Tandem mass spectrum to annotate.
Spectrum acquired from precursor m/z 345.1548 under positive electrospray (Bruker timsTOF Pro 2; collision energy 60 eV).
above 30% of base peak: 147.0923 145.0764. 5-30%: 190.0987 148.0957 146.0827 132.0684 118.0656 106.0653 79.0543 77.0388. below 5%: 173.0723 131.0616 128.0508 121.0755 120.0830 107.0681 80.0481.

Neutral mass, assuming [M+H]+: 345.1548 - 1.0073 = 344.1475 Da.
Formula: C15H19F3N4O2, +4.4 ppm, RDBE 7 (one of 62 candidates at 10 ppm).
Can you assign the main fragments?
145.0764 C9H9N2+, loss of C6H11F3N2O2
132.0684 C8H8N2+, loss of C7H12F3N2O2
118.0656 C8H8N+, loss of C7H12F3N3O2
106.0653 C7H8N+, loss of C8H12F3N3O2
Observed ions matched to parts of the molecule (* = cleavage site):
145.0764 *C1CCc2nc(C)ncc2C1
132.0684 *c1ncc2c(n1)CCC(*)C2
Structure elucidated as COC1(C(F)(F)F)CN(C(=O)NC2CCc3nc(C)ncc3C2)C1; its formula is C15H19F3N4O2.
